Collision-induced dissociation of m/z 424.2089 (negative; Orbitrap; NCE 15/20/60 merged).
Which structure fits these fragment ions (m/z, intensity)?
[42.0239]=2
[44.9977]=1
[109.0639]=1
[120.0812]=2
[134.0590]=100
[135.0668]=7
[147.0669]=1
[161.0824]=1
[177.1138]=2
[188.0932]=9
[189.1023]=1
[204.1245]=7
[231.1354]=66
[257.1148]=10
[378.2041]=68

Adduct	[M+HCOO]-
Formula	C20H25N7O
Smiles	c1(CC)ccc(NC(=O)N2CCN(c3cnn4c(CC)nnc4c3)CC2)cc1
Name	4-{3-ETHYL-[1,2,4]TRIAZOLO[4,3-B]PYRIDAZIN-7-YL}-N-(4-ETHYLPHENYL)PIPERAZINE-1-CARBOXAMIDE
